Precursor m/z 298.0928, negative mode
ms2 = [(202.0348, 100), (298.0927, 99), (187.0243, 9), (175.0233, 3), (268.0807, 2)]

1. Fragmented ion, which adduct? [M-H]-
2. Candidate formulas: C12H12F3N5O (+2.3 ppm), C12H20F3NS2 (+3.8 ppm), C10H17N7S2 (+4.7 ppm), C12H15F2N5S (-5.2 ppm), C14H13N5O3 (-5.9 ppm); 34 CHNOPSFCl formulas within 10 ppm
3. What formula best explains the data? C12H12F3N5O
4. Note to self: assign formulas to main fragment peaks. 202.0348 C6H3F3N5-, 187.0243 C6H2F3N4-
5. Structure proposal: FC(F)(F)c1nnc2ccc(NC3C=CC(CO)C3)nn12
6. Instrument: Bruker timsTOF Pro 2
7. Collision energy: 20 eV
8. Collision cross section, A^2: 160.3
